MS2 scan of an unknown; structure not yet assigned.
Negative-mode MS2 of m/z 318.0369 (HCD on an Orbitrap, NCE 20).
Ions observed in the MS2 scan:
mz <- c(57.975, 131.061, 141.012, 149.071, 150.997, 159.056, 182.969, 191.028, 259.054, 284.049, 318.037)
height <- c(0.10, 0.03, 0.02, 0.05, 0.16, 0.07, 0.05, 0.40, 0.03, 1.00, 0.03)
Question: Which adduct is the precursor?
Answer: [M-H]-
Question: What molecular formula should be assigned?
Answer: C14H13N3O2S2
Question: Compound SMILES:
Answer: Cc1cccc(C(=O)NNC(=S)NC(=O)c2cccs2)c1
